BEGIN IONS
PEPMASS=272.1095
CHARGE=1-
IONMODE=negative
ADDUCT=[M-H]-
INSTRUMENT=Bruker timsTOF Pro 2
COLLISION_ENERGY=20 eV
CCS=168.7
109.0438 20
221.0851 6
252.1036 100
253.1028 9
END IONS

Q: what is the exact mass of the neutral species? 273.1165
Which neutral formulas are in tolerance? C8H18ClF2N5O (-0.1 ppm), C16H16FNO2 (+1.0 ppm), C9H21F2N3S2 (+8.3 ppm); 23 CHNOPSFCl formulas within 10 ppm
What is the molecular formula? C16H16FNO2
Ion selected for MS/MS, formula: C16H15FNO2-
Assign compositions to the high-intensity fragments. 252.1036 C16H14NO2-; 221.0851 C15H11NO-
Assigned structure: COCc1cccc(NC(=O)Cc2ccccc2F)c1
Name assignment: 2-(2-fluorophenyl)-N-[3-(methoxymethyl)phenyl]acetamide
